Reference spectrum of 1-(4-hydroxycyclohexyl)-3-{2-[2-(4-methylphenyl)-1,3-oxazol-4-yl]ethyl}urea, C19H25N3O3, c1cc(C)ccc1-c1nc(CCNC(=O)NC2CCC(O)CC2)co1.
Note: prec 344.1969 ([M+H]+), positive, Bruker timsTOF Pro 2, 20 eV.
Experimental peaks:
116.108 34
174.092 237
186.092 105
203.118 688
229.098 999
344.198 189
CCS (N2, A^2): 188.2
